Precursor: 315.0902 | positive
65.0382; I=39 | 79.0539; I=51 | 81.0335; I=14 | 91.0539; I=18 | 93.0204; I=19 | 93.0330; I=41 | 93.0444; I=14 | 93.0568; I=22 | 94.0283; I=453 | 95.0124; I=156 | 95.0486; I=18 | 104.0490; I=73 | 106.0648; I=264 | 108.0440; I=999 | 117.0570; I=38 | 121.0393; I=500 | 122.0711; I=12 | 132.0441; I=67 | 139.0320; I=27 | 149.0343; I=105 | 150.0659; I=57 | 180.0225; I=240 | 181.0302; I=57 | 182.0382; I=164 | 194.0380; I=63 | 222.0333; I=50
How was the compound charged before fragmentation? [M+H]+
Write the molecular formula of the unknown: C15H14N4O2S
Fragment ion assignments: 182.0382 C7H8N3OS+; 180.0225 C7H6N3OS+; 106.0648 C7H8N+
Suggested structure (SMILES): Cn1c(SCC(=O)Nc2ccccc2)nnc1-c1ccco1
Instrument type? Orbitrap ID-X
Collision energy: 60% (normalized)
